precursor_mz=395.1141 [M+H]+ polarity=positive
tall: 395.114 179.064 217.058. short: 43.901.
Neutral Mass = 394.1075
Formula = C18H17F3N4OS
Fragments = 217.058 C9H8F3N2O+, 179.064 C9H11N2S+
Smiles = Cc1nn(CCNC(=O)c2ccc(C(F)(F)F)nc2)c(C)c1-c1ccsc1
Instrument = Orbitrap ID-X
Collision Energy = 20% (normalized)
